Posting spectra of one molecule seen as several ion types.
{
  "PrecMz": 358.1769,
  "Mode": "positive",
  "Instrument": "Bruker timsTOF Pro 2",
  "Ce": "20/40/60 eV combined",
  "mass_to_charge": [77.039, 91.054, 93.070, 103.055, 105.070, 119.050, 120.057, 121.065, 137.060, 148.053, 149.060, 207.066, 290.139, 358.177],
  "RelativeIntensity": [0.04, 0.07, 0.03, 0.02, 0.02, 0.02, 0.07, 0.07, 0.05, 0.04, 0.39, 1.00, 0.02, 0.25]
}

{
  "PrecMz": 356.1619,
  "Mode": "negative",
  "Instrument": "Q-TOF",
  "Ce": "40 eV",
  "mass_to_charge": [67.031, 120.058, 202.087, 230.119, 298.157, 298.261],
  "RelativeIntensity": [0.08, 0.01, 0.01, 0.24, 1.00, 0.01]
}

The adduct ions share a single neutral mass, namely 357.1696 from 358.1769 as [M+H]+, 357.1692 from 356.1619 as [M-H]-.
1. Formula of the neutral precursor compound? C19H23N3O4
2. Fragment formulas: from the [M+H]+ precursor, 207.066 C11H11O4+; 149.060 C9H9O2+; 121.065 C8H9O+; 120.057 C6H6N3+; 91.054 C7H7+
3. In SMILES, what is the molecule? C(=O)(c1cc(C)c(OCC(=O)O)c(C)c1)N1CCCC(n2cccn2)C1
